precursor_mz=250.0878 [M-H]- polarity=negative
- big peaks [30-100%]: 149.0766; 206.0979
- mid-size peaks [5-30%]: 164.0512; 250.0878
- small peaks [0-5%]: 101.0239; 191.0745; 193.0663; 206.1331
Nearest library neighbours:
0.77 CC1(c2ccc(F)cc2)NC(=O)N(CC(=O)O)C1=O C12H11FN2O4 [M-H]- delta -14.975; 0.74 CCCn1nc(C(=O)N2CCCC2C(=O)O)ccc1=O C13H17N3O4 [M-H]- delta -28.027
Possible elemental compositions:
C16H13NO2 (+1.8 ppm), C13H14FNO3 (-2.8 ppm), C6H11F2N7O2 (+3.4 ppm), C8H17N3O4S (+4.4 ppm); 10 CHNOPSFCl formulas within 5 ppm
Which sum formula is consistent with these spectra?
C13H14FNO3
Predicted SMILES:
CN(Cc1ccc(F)cc1)C(=O)C1(C(=O)O)CC1
Instrument:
Orbitrap ID-X
Which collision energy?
NCE 15%
